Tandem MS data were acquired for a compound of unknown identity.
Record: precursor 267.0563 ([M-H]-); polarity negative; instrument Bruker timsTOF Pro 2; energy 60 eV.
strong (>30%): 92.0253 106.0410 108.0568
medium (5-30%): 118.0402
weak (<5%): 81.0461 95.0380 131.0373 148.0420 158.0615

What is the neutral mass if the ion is [M-H]-? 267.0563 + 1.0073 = 268.0636 Da.
formula_candidates=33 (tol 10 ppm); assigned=C10H12N4O3S; error=+2.1 ppm; rdbe=7
Given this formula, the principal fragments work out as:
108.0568 C5H6N3-, loss of C5H5NO3S
106.0410 C5H4N3-, loss of C5H7NO3S
92.0253 C4H2N3-, loss of C6H9NO3S
81.0461 C4H5N2-, loss of C6H6N2O3S
The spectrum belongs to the C10H12N4O3S compound Cc1ccnc(NS(=O)(=O)c2c(C)noc2C)n1.
